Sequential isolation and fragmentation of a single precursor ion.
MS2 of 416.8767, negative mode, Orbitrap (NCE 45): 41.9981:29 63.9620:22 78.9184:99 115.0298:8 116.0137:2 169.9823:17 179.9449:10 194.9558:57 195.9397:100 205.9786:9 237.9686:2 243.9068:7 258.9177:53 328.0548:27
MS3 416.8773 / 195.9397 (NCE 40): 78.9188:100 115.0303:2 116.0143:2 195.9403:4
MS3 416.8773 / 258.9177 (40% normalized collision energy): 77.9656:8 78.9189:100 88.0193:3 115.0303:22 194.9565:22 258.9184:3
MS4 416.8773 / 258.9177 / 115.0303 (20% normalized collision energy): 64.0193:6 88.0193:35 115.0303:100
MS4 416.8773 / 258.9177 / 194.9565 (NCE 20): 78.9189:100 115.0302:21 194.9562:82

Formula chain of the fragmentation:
C13H7BrClN2O3S2-, minus C6H3ClOS gives C7H4BrN2O2S-
adduct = [M-H]-
formula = C13H8BrClN2O3S2
smiles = N#Cc1cc(Br)cc(S(=O)(=O)NC(=O)Cc2ccc(Cl)s2)c1
